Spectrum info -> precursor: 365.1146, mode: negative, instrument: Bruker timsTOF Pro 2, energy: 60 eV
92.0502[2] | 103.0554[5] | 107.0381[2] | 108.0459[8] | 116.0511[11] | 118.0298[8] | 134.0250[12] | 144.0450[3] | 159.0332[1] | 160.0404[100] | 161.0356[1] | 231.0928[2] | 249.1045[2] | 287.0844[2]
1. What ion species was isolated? [M-H]-
2. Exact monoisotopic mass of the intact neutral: 366.1216
3. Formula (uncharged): C20H18N2O5
4. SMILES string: CC1Oc2c(cccc2C(=O)N2CCc3cccc(C(=O)O)c3C2)NC1=O
